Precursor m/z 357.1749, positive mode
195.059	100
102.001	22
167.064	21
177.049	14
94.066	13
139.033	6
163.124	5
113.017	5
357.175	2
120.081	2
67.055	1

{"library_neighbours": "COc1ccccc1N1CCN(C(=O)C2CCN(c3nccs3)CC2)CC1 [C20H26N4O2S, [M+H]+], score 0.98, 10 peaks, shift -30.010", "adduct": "[M+H]+", "candidate_formulas": "C19H24N4OS (+1.5 ppm), C10H25ClN8O4 (-3.1 ppm), C17H34Cl2OS (-8.8 ppm); 60 CHNOPSFCl formulas within 10 ppm", "formula": "C19H24N4OS", "precursor_ion": "C19H25N4OS+", "fragments": "195.059 C9H11N2OS+; 177.049 C9H9N2S+; 167.064 C8H11N2S+; 139.033 C6H7N2S+; 94.066 C6H8N+", "rdbe": "10", "smiles": "O=C(C1CCN(c2nccs2)CC1)N1CCN(c2ccccc2)CC1", "instrument": "Bruker timsTOF Pro 2", "collision_energy": "40 eV", "ccs": "188.0"}
